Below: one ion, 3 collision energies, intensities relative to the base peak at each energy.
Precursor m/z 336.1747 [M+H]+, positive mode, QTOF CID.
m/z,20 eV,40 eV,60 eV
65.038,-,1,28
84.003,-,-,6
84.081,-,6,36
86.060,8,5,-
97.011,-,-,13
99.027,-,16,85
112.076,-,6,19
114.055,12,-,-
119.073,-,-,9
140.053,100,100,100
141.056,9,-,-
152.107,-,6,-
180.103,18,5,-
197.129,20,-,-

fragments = 197.129 C10H17N2O2+, 180.103 C10H14NO2+, 140.053 C7H10NS+, 112.076 C6H10NO+, 97.011 C5H5S+, 84.081 C5H10N+, 65.038 C5H5+
formula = C17H25N3O2S
smiles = Cc1nc(C)c(C(C)NC(=O)C2CCCN(C(=O)C3CC3)C2)s1
